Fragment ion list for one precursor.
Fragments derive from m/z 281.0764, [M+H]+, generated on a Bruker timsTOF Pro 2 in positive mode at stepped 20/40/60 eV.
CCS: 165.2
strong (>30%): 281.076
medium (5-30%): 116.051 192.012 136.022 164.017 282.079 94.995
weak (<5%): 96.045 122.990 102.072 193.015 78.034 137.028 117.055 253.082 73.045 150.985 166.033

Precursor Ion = C13H14FN2O2S+
Fragments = 192.012 C9H6NO2S+; 116.051 C5H7FNO+
Formula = C13H13FN2O2S
Rdbe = 8
Groups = amide, pyrrolidine, furan, thiazole
Smiles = Cc1nc(-c2cc(C(=O)N3CCC(F)C3)co2)cs1
